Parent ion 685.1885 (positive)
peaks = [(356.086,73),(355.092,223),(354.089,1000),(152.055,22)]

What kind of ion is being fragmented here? [2M+Na]+
Best-fit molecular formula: C16H17N3O3S
What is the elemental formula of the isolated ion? C32H34N6NaO6S2+
Instrument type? Bruker timsTOF Pro 2
Collision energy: stepped 20/40/60 eV
CCS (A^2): 260.0
